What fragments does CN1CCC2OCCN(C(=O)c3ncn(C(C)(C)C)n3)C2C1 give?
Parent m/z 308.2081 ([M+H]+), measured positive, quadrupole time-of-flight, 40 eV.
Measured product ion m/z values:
95.035/0.09 C3H3N4+
96.020/0.10 C3H2N3O+
96.081/0.96 C6H10N+
114.092/0.07 C6H12NO+
139.062/1.00 C5H7N4O+
156.126/0.15
157.133/0.08 C8H17N2O+
183.113/0.20 C9H15N2O2+
209.104/0.06 C9H13N4O2+
252.146/0.99 C11H18N5O2+
